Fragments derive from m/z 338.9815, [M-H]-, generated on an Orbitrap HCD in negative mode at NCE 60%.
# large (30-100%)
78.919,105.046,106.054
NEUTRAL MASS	339.9881
PRECURSOR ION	C13H12BrN2O2S-
FRAGMENTS	106.054 C6H6N2-, 105.046 C6H5N2-, 78.919 Br-
DIAGNOSTIC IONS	78.919 = bromide
FORMULA	C13H13BrN2O2S
RDBE	8
GROUPS	sulfonamide; benzene ring; pyridine; aryl bromide
SMILES	Cc1ccc(NS(=O)(=O)Cc2ccc(Br)cc2)nc1
